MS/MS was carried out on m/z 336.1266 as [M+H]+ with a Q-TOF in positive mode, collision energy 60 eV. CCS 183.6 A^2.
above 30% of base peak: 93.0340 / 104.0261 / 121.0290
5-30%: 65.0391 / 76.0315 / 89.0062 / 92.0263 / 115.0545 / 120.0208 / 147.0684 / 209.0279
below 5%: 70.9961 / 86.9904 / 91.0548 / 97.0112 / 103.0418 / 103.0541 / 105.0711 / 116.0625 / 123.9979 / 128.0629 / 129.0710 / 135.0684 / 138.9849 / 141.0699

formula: C17H21NO4S
groups: amide; sulfone; benzene ring
smiles: O=C(c1ccc(S(=O)(=O)C2CC2)cc1)N1CCOCC2(CC2)C1
